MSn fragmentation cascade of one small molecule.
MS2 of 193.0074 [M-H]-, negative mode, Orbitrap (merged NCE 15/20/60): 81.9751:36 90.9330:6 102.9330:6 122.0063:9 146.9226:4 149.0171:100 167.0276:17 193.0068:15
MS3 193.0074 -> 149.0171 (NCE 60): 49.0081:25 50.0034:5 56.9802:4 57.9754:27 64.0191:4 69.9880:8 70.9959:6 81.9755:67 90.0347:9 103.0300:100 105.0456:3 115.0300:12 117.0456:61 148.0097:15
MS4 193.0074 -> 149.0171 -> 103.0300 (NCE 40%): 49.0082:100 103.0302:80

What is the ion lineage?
C8H5N2O2S- -(CO2)-> C7H5N2S- -(CH2S)-> C6H3N2-
Formula: C8H6N2O2S
Smiles: Cc1csc2c(C(=O)O)ncnc12
Name: 7-methylthieno[3,2-d]pyrimidine-4-carboxylic acid
